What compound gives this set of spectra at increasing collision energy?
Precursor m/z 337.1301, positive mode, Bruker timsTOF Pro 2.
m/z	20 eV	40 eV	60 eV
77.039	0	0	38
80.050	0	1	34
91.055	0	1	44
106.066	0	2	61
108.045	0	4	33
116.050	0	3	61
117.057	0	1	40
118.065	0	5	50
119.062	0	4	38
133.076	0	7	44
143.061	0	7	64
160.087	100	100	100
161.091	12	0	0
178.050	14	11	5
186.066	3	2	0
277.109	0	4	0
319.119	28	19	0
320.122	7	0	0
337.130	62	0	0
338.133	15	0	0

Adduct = [M+H]+
Fragments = 319.119 C18H15N4O2+; 178.050 C9H8NO3+; 160.087 C9H10N3+; 143.061 C9H7N2+; 133.076 C8H9N2+; 118.065 C8H8N+; 117.057 C8H7N+; 116.050 C8H6N+
Formula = C18H16N4O3
Smiles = N(C(=O)c1cc(NC(C)=O)ccc1O)c1ccn(-c2ccccc2)n1
